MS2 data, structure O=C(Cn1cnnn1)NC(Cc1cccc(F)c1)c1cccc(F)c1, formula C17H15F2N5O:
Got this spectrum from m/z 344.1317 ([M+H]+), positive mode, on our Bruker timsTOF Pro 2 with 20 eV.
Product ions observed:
72.056 5
100.051 13
121.045 3 C8H6F+
197.076 7 C14H10F+
217.083 100 C14H11F2+
344.133 3 C17H16F2N5O+
